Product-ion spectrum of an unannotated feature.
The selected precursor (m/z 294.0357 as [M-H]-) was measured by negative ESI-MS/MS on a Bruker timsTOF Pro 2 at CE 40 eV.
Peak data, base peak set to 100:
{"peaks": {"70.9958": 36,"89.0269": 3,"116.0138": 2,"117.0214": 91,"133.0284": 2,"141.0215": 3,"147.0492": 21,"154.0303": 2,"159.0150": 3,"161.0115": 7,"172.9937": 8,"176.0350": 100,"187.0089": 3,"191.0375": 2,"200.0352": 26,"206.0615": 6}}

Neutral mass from [M-H]-: 294.0357 + 1.0073 = 295.0430 Da.
Even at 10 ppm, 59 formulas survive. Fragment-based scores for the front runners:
C12H10FN3O3S +1.0 ppm, 100%
C8H9F3N5O2P -5.5 ppm, 100%
C9H9ClF3N5O -6.1 ppm, 100%
Fragment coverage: C12H10FN3O3S equals C8H9F3N5O2P. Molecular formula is C12H10FN3O3S (+1.0 ppm, RDBE 9).
Fragment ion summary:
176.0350 C9H6NO3-, loss of C3H3FN2S
161.0115 C8H3NO3-, loss of C4H6FN2S
117.0214 C7H3NO-, loss of C5H6FN2O2S
89.0269 C6H3N-, loss of C6H6FN2O3S
Observed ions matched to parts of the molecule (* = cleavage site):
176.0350 *C(=O)Nc1cc(C(=O)OC)ccc1*
Solution: methyl 4-fluoro-3-(4-methyl-1,2,3-thiadiazole-5-amido)benzoate (C12H10FN3O3S), SMILES s1nnc(C)c1C(=O)Nc1cc(C(=O)OC)ccc1F.
